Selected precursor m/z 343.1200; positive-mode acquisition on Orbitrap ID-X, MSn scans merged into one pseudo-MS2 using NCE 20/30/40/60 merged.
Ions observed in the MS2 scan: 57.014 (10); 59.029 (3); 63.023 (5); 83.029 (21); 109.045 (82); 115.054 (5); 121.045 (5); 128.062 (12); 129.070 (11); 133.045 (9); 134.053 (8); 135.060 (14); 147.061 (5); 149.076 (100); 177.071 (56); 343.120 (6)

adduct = [M+H]+
formula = C17H15FN4O3
precursor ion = C17H16FN4O3+
fragments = 149.076 C10H10F+; 135.060 C9H8F+; 109.045 C7H6F+
groups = benzene ring, pyrimidine, aryl fluoride
smiles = Cn1cc(-c2noc(C3(Cc4ccc(F)cc4)CC3)n2)c(=O)[nH]c1=O
